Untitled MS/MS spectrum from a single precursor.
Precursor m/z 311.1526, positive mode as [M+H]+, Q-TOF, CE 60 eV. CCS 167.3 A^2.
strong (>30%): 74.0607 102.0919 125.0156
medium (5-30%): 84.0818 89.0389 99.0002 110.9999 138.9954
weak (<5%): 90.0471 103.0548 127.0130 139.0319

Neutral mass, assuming [M+H]+: 311.1526 - 1.0073 = 310.1453 Da.
Elemental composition C16H23ClN2O2 (+1.7 ppm, RDBE 6), picked from 32 formulas within 10 ppm.
Consistent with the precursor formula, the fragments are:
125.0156 C7H6Cl+, loss of C9H18N2O2; chlorobenzyl
110.9999 C6H4Cl+, loss of C10H20N2O2
102.0919 C5H12NO+, loss of C11H12ClNO
84.0818 C5H10N+, loss of C11H14ClNO2
74.0607 C3H8NO+, loss of C13H16ClNO
Substructure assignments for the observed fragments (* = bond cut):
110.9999 *c1ccccc1Cl
102.0919 *N1CCCOCC1
Identified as N-[2-(2-chlorophenyl)-2-methylpropyl]-1,4-oxazepane-4-carboxamide (C16H23ClN2O2); SMILES: CC(C)(CNC(=O)N1CCCOCC1)c1ccccc1Cl
